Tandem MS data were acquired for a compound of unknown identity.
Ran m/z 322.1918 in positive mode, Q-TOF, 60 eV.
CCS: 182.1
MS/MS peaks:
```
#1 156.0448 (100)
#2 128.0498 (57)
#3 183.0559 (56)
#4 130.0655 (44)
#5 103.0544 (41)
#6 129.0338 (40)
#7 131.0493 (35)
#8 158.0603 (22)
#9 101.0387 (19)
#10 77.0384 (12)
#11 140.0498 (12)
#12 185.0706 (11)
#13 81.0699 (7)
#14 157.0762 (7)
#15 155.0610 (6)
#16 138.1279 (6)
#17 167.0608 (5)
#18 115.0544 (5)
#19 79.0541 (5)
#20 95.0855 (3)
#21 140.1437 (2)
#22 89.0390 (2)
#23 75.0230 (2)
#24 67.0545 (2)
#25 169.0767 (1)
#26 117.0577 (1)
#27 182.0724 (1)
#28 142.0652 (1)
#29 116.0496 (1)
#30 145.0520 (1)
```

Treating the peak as [M+H]+ leaves a neutral of 322.1918 - 1.0073 = 321.1845 Da.
10 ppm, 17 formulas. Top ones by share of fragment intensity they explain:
C20H23N3O +1.3 ppm, 100%
C17H24FN3O2 -2.3 ppm, 62%
C18H28NO2P -3.9 ppm, 61%
C13H20FN9 +6.1 ppm, 49%
C17H27N3OS -9.2 ppm, 62%
Preferred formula C20H23N3O -- +1.3 ppm, RDBE 11, strongest fragment support.
Subformula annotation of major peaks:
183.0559 C11H7N2O+, loss of C9H17N
158.0603 C10H8NO+, loss of C10H16N2
131.0493 C9H7O+, loss of C11H17N3
130.0655 C9H8N+, loss of C11H16N2O
129.0338 C9H5O+, loss of C11H19N3
128.0498 C9H6N+, loss of C11H18N2O
77.0384 C6H5+, loss of C14H19N3O; phenyl
Structure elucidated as N1(C(=O)c2ccccc2-c2cncnc2)CCC2(CCCCC2)C1; its formula is C20H23N3O.
